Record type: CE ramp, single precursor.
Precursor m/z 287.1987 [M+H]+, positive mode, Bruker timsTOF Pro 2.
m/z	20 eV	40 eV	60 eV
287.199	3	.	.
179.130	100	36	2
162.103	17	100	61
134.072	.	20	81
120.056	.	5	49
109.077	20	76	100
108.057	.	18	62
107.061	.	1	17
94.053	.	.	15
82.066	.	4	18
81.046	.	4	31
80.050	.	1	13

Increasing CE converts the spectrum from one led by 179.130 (C9H15N4+) to one led by 109.077 (C6H9N2+).
{"fragments": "179.130 C9H15N4+; 162.103 C9H12N3+; 134.072 C7H8N3+; 120.056 C6H6N3+; 109.077 C6H9N2+; 108.057 C5H6N3+; 107.061 C6H7N2+; 94.053 C5H6N2+", "formula": "C15H22N6", "smiles": "n1(C)nccc1C(C)NC1CCCN(c2cccnn2)C1", "name": "N-[1-(1-methyl-1H-pyrazol-5-yl)ethyl]-1-(pyridazin-3-yl)piperidin-3-amine"}
